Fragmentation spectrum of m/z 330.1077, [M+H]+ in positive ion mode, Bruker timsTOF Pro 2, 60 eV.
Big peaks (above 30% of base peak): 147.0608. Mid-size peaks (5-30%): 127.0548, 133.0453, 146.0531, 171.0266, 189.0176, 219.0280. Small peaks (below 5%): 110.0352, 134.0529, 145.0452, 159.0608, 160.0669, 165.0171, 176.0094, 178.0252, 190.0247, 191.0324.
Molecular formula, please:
C17H16FN3OS
Give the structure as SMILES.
CCn1cc(NC(=O)c2cc(-c3ccc(F)cc3)c(C)s2)cn1
